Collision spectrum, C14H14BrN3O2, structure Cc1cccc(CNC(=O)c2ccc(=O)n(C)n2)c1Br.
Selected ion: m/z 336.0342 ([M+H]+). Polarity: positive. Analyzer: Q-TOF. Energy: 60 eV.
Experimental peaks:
m/z 182.981;100, 104.063;88, 103.055;67, 78.047;27, 77.040;22, 102.047;3.
Ion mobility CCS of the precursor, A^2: 174.9
